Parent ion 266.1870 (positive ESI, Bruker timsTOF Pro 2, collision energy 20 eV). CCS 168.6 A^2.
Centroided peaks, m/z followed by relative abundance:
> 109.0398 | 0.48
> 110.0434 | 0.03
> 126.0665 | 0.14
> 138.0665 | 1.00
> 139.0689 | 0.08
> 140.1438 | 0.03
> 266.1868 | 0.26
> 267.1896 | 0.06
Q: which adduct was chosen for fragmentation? [M+H]+
Exact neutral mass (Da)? 265.1790
Ion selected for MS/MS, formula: C14H24N3O2+
Propose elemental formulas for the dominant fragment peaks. 140.1438 C9H18N+, 138.0665 C6H8N3O+, 126.0665 C5H8N3O+, 109.0398 C5H5N2O+
Can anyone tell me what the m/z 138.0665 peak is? C6H8N3O+
Seeing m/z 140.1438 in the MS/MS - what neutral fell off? C5H6N2O2
Assigned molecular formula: C14H23N3O2
Q: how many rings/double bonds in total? 5
Detected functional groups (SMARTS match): amide; imidazole
Propose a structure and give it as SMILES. Cc1nc(C(=O)NCC2CCOC2C(C)(C)C)c[nH]1
